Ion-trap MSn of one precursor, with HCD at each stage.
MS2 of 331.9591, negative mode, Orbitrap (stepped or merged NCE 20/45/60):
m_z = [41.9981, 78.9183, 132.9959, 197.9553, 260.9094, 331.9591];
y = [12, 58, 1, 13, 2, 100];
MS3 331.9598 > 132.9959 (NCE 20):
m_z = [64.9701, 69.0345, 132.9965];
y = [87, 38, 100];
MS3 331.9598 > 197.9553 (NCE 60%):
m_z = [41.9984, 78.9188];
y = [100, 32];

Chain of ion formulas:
C11H11BrNO4S- -(C7H6BrNO)-> C4H5O3S-
C11H11BrNO4S- -(C4H6O3S)-> C7H5BrNO-
Q: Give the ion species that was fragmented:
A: [M-H]-
Q: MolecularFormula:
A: C11H12BrNO4S
Q: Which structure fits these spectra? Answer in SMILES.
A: O=C(NS(=O)(=O)C1CCOC1)c1ccc(Br)cc1
